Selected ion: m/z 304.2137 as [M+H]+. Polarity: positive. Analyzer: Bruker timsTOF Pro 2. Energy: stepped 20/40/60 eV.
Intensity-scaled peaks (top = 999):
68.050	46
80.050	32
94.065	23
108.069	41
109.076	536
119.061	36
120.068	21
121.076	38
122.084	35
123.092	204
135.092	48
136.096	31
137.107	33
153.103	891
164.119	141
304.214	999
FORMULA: C16H25N5O
SMILES: c1(CNCc2ccnc(N(C)C)c2)c(C)nn(CCO)c1C
